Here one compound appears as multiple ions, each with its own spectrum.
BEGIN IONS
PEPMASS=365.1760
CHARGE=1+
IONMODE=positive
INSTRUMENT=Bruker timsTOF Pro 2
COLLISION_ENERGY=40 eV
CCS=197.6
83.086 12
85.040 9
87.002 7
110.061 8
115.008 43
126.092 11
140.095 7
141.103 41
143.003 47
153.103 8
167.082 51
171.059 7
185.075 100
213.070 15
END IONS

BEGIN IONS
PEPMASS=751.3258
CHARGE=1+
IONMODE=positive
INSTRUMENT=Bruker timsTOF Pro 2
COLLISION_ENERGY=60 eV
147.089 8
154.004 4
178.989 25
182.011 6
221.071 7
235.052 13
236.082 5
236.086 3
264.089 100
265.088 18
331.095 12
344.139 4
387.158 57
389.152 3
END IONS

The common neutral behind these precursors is 364.1687 from 365.1760 as [M+H]+, 364.1683 from 751.3258 as [2M+Na]+.
Formula	C16H24N6O2S
Fragments	from the [M+H]+ precursor, 185.075 C8H13N2OS+; 167.082 C8H11N2O2+; 143.003 C3H3N4OS+; 141.103 C7H13N2O+; 115.008 C2H3N4S+
Smiles	CC(C)(C)c1cc(NC(=O)CSc2nnnn2C2CCCCC2)on1
